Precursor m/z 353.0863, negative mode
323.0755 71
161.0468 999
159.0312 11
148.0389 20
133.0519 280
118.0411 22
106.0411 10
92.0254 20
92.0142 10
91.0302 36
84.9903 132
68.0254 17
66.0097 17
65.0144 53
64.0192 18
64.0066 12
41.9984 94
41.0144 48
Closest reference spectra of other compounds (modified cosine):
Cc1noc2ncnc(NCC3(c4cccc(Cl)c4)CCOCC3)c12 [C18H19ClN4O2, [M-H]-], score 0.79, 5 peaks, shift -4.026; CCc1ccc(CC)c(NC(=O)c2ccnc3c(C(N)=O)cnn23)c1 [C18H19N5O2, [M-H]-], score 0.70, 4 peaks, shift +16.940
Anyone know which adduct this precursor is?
[M-H]-
Deduce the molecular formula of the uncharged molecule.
C15H13F3N4O3
Formula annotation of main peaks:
323.0755 C14H10F3N4O2-; 161.0468 C7H5N4O-; 133.0519 C6H5N4-; 84.9903 CF3O-
Canonical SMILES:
Cc1noc2ncnc(NC(CO)c3ccccc3OC(F)(F)F)c12
Instrument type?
Orbitrap ID-X, MSn scans merged into one pseudo-MS2
Which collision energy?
NCE 20/30/40/60 merged
